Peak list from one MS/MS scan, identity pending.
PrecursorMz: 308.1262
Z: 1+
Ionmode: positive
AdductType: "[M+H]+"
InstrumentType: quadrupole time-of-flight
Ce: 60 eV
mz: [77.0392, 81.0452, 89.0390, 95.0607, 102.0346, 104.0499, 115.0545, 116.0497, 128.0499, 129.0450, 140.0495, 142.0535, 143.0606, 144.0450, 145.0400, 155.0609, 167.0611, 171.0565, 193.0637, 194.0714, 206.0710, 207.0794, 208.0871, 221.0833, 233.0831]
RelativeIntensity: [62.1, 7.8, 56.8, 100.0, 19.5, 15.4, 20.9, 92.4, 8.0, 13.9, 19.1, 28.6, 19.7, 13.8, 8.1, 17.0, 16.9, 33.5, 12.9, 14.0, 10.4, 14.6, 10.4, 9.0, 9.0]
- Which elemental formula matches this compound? C15H13N7O
- Give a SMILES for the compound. Cn1ccnc1Cn1nnc2c(cnn2-c2ccccc2)c1=O
